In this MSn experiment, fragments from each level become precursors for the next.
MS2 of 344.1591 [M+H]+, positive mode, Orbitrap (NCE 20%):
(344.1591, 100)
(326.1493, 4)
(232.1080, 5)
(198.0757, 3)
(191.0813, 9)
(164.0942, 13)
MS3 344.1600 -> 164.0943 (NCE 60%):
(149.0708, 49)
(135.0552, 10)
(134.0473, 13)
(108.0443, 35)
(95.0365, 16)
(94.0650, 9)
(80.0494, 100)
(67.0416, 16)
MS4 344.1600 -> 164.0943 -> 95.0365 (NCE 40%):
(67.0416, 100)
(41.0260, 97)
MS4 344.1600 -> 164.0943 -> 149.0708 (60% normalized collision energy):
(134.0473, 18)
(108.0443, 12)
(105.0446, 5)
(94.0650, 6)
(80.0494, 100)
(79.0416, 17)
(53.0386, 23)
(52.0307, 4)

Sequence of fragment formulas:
C18H22N3O4+ -(C9H10NO3)-> C9H12N2O+ -(C4H7N)-> C5H5NO+
C18H22N3O4+ -(C9H10NO3)-> C9H12N2O+ -(CH3)-> C8H9N2O+
FORMULA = C18H21N3O4
SMILES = C1COCCC1c1nc(C(=O)Nc2ccc3c(c2)N(C)CCO3)co1
